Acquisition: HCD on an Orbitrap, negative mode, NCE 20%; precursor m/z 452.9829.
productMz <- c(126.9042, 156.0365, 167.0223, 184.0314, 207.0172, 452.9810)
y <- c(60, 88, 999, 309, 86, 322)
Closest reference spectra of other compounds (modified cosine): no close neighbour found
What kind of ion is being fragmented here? [M-H]-
Formula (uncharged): C14H11F4IN4O
Determine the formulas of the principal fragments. 167.0223 C5H3F4N2-; 156.0365 C6H4F2N3-; 126.9042 I-
In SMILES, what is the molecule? FC(F)c1cc(C(F)F)nn1CC(=O)NN=Cc1cccc(I)c1
